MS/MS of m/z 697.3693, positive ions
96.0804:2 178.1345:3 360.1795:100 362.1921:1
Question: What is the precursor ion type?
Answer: [2M+Na]+
Question: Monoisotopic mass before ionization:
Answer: 337.1903
Question: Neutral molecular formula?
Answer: C19H23N5O
Question: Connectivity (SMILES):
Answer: Cc1ccc(-c2nnc(CN3CCCC3Cn3cc(C)cn3)o2)cc1
Question: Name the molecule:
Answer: 2-({2-[(4-methyl-1H-pyrazol-1-yl)methyl]pyrrolidin-1-yl}methyl)-5-(4-methylphenyl)-1,3,4-oxadiazole
Question: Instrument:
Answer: Bruker timsTOF Pro 2
Question: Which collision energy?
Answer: 20/40/60 eV combined
Question: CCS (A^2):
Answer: 270.2
